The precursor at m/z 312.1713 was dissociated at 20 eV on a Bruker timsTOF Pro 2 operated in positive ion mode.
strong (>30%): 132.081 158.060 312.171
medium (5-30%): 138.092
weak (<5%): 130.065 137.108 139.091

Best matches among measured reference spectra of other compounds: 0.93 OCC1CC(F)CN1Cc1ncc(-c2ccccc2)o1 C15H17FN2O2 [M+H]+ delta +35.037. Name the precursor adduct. [M+H]+. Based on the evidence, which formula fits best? C18H21N3O2. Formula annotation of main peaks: 158.060 C10H8NO+; 138.092 C8H12NO+; 132.081 C9H10N+. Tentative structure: Cc1noc(C)c1C(C)CNC(=O)c1cc2c(C)cccn2c1.
